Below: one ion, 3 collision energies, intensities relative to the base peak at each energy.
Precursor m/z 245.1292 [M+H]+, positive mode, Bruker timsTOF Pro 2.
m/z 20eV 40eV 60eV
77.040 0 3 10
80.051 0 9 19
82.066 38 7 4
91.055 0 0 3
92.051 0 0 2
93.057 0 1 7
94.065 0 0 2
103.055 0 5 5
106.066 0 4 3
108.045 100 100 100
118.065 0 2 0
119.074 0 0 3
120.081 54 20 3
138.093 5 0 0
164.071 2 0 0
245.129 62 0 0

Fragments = 120.081 C8H10N+; 108.045 C6H6NO+; 82.066 C5H8N+; 80.051 C5H6N+; 77.040 C6H5+
Formula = C14H16N2O2
Smiles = Cc1[nH]ccc1C(=O)Nc1ccc(CCO)cc1
